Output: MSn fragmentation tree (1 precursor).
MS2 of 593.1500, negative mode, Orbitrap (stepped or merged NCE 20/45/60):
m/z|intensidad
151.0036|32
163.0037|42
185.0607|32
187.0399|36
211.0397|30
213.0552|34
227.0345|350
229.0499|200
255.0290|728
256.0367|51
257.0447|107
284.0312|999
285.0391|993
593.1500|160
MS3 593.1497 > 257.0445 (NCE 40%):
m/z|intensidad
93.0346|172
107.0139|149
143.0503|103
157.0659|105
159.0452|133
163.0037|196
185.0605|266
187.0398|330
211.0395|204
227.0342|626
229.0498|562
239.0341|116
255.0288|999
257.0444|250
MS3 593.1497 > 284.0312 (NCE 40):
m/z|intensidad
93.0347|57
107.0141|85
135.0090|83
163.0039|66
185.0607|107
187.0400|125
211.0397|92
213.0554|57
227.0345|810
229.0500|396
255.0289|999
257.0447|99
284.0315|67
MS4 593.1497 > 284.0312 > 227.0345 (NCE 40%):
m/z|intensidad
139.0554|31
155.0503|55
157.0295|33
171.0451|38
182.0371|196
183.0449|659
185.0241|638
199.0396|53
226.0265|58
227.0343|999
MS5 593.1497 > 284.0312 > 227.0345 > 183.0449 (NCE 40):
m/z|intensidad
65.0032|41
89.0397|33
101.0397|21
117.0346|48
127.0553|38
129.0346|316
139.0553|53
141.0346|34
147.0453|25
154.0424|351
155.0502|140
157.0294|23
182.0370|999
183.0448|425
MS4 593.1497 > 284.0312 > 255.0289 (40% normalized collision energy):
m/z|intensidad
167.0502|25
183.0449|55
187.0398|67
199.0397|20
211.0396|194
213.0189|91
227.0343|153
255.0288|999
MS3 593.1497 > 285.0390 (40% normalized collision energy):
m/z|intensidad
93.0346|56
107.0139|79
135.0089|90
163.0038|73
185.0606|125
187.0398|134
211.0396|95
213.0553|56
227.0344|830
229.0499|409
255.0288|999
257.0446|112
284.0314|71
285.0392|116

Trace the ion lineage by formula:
C27H29O15- -(C13H20O10)-> C14H9O5-
C27H29O15- -(C12H21O9)-> C15H8O6- -(CHO)-> C14H7O5-
C27H29O15- -(C12H20O9)-> C15H9O6-
{"adduct": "[M-H]-", "formula": "C27H30O15", "class": "Phenylpropanoids and polyketides > Flavonoids > Flavonoid glycosides", "smiles": "CC1OC(OC2C(O)C(CO)OC(Oc3c(-c4ccc(O)cc4)oc4cc(O)cc(O)c4c3=O)C2O)C(O)C(O)C1O", "name": "3''-O-L-Rhamnopyranosylastragalin", "reported_from": "Peltophorum pterocarpum, Justicia laevilinguis, among others"}
